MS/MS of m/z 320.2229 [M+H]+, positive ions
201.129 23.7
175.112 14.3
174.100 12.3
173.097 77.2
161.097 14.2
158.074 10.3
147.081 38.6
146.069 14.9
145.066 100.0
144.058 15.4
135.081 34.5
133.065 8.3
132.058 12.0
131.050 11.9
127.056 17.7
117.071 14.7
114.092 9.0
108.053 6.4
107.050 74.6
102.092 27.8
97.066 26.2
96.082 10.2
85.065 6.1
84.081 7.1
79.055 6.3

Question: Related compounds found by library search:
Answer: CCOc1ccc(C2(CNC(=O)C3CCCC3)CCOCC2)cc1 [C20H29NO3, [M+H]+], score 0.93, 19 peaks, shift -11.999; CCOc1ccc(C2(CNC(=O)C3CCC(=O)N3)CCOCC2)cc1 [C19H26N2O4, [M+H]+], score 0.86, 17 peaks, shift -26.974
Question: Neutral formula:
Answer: C19H29NO3
Question: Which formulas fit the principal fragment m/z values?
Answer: 201.129 C14H17O+; 173.097 C12H13O+; 147.081 C10H11O+; 145.066 C10H9O+; 135.081 C9H11O+; 107.050 C7H7O+; 102.092 C5H12NO+; 97.066 C6H9O+
Question: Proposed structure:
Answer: CCOc1ccc(C2(CNC(=O)CC(C)C)CCOCC2)cc1
Question: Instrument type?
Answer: Bruker timsTOF Pro 2
Question: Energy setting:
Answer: 40 eV
Question: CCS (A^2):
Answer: 182.9
